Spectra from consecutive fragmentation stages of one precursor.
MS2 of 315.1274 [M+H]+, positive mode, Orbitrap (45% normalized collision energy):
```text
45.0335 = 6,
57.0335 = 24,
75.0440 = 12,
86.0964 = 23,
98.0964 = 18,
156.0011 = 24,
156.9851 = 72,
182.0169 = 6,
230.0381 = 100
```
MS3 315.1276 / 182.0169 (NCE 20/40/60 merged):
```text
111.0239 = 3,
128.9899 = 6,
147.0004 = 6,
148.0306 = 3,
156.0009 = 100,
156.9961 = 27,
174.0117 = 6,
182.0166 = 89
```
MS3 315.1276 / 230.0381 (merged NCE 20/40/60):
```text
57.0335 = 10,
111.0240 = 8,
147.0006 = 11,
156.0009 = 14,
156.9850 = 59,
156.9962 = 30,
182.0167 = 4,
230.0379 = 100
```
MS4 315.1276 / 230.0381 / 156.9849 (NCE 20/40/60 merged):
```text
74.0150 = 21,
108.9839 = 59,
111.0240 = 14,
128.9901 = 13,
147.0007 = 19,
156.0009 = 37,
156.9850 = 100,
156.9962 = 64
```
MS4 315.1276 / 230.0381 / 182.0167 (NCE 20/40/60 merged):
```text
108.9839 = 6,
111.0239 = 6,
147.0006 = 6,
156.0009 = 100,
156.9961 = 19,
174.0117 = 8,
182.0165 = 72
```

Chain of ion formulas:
C15H21ClFN2O2+, minus C6H15NO2 gives C9H6ClFN+
C15H21ClFN2O2+, minus C5H11N gives C10H10ClFNO2+, minus C3H7NO gives C7H3ClFO+
C15H21ClFN2O2+, minus C5H11N gives C10H10ClFNO2+, minus CH4O2 gives C9H6ClFN+
formula: C15H20ClFN2O2
smiles: O=C(NC(CO)CN1CCCCC1)c1cc(F)cc(Cl)c1
